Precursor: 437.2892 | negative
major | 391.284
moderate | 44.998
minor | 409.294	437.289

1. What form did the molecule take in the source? [M+HCOO]-
2. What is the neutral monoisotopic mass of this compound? 392.2927
3. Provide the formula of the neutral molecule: C24H40O4
4. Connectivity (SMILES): CC(CCC(=O)O)C1CCC2C3CC(O)C4CC(O)CCC4(C)C3CCC12C
5. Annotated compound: Hyodeoxycholic acid
6. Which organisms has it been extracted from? Mus musculus, Ginkgo biloba
7. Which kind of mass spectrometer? Orbitrap ID-X
8. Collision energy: merged NCE 15/20/60
